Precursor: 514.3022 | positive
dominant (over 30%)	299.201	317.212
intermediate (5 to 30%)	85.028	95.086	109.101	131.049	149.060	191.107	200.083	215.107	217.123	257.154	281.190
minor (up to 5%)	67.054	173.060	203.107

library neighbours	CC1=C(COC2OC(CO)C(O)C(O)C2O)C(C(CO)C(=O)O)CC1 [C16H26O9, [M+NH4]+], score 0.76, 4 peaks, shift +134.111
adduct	[M+NH4]+
neutral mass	496.2672
candidate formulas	C26H40O9 (+2.3 ppm), C28H37FN4OS (+2.3 ppm), C18H41ClF3N6O2P (+2.9 ppm); 83 CHNOPSFCl formulas within 5 ppm
formula	C26H40O9
fragments	317.212 C20H29O3+, 299.201 C20H27O2+, 215.107 C14H15O2+, 191.107 C12H15O2+, 95.086 C7H11+
class	Prenol lipids / Terpene glycosides
smiles	CC(C)c1cc2c(c(O)c1OC1OC(CO)C(O)C(O)C1O)CC1(O)CCC(O)C(C)(C)C1CC2
instrument	Orbitrap ID-X, MSn scans merged into one pseudo-MS2
collision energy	merged NCE 15/20/40/60
